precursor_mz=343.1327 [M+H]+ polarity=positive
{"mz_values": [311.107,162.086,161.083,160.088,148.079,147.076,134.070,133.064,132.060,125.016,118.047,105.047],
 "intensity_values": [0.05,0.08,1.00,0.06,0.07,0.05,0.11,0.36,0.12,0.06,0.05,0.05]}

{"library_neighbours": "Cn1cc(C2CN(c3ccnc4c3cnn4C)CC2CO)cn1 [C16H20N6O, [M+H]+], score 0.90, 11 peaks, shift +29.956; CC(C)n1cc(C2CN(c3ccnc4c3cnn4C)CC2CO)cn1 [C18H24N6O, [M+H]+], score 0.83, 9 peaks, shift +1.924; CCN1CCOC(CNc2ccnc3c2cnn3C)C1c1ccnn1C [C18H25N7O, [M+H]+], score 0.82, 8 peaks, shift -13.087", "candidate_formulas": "C18H19ClN4O (+2.0 ppm), C9H20F5N4O2P (+3.0 ppm), C18H24F2S2 (-9.7 ppm); 75 CHNOPSFCl formulas within 10 ppm", "formula": "C18H19ClN4O", "diagnostic_ions": "125.016 = chlorobenzyl", "rdbe": "11", "smiles": "Cn1ncc2c(N3CC(CO)C(c4ccc(Cl)cc4)C3)ccnc21", "instrument": "Bruker timsTOF Pro 2", "collision_energy": "60 eV", "ccs": "185.2"}
